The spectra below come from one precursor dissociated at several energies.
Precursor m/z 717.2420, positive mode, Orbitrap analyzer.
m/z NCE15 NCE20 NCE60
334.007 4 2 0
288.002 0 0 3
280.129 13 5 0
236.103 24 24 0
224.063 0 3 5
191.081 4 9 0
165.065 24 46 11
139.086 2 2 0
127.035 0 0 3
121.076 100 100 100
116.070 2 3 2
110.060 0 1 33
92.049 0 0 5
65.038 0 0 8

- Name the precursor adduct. [M]+
- Exercise: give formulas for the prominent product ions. 165.065 C8H9N2O2+, 121.076 C7H9N2+, 110.060 C6H8NO+
- Elemental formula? C35H35F2N8O5S+
- SMILES: CNCC(=O)OCc1cccnc1N(C)C(=O)OC(C)[n+]1cnn(CC(O)(c2cc(F)ccc2F)C(C)c2nc(-c3ccc(C#N)cc3)cs2)c1
- Name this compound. Isavuconazonium
